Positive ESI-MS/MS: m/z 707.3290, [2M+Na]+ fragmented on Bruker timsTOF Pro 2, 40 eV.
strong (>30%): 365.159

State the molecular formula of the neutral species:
C18H22N4O3
Identify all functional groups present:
amide; methoxy; benzene ring
Predicted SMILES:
N1(c2nc(C3CC3)no2)CCCN(C(=O)c2cccc(OC)c2)CC1
